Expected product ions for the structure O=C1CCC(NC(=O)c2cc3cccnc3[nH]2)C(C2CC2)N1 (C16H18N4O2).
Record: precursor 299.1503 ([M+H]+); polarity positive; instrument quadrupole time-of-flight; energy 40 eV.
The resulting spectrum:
major: 145.0399
moderate: 117.0449; 138.0917
minor: 90.0337; 110.0968; 93.0700
Collision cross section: 179.9
